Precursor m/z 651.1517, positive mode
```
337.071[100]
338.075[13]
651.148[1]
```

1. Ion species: [2M+Na]+
2. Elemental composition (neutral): C15H11FN4O3
3. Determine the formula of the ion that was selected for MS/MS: C30H22F2N8NaO6+
4. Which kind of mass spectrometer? Bruker timsTOF Pro 2
5. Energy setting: 20 eV
6. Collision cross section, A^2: 227.2
